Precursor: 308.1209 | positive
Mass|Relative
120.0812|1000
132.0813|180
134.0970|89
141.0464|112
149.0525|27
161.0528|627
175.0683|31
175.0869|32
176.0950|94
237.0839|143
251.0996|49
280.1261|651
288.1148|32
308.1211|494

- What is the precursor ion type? [M+H]+
- Exact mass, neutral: 307.1132
- Candidate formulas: C15H15F2N3O2 (+1.3 ppm), C13H20F2NO3P (-4.1 ppm), C17H22ClNS (-8.2 ppm); 38 CHNOPSFCl formulas within 10 ppm
- Which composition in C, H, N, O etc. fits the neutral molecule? C15H15F2N3O2
- Which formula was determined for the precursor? C15H16F2N3O2+
- MS2 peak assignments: 280.1261 C14H16F2N3O+, 251.0996 C13H13F2N2O+, 237.0839 C12H11F2N2O+, 161.0528 C6H7F2N2O+, 141.0464 C6H6FN2O+, 134.0970 C9H12N+, 132.0813 C9H10N+, 120.0812 C8H10N+
- Candidate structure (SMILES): FC(F)c1ocnc1CN1CC(=O)NCC1c1ccccc1
- Which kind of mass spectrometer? Bruker timsTOF Pro 2
- Collision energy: 20 eV
- Collision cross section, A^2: 165.7
